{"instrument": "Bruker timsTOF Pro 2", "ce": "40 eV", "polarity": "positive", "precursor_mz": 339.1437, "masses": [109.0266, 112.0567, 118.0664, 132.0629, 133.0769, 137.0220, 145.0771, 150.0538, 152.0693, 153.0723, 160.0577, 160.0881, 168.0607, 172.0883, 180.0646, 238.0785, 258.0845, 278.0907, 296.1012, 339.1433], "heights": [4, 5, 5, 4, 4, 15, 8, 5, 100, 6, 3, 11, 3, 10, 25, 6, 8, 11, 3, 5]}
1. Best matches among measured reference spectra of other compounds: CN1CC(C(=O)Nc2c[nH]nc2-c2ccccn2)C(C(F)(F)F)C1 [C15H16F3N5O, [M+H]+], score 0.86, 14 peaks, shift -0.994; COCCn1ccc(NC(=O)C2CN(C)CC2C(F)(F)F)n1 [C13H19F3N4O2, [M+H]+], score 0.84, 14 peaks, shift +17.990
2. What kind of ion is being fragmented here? [M+H]+
3. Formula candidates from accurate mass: C12H19N8O2P (-1.3 ppm), C11H23FN6OS2 (+1.6 ppm), C16H17F3N4O (+2.9 ppm), C14H22N6S2 (+5.0 ppm), C12H24Cl2N6O (-7.2 ppm); 56 CHNOPSFCl formulas within 10 ppm
4. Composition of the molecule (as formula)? C16H17F3N4O
5. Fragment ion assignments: 278.0907 C14H11F3N3+, 180.0646 C7H9F3NO+, 152.0693 C6H9F3N+, 150.0538 C6H7F3N+, 137.0220 C5H4F3O+
6. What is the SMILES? CN1CC(C(=O)Nc2c[nH]nc2-c2ccccc2)C(C(F)(F)F)C1
